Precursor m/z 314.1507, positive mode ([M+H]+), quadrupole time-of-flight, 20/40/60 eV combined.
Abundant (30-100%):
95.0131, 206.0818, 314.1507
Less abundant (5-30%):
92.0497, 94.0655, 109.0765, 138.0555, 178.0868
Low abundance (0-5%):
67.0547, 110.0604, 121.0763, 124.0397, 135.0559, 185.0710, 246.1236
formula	C17H19N3O3
smiles	Cc1ccnc(NC(=O)C2CCCN(C(=O)c3ccco3)C2)c1
